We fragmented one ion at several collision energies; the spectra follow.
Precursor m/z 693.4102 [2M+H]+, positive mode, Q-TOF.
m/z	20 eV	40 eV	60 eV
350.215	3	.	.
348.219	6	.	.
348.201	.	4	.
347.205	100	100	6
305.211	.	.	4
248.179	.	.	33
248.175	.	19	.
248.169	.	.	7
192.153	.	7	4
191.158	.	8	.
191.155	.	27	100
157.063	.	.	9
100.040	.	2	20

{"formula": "C18H26N4O3", "smiles": "CC(=O)NCC(=O)NCC(=O)Nc1cccc(N2CCCCCC2)c1"}
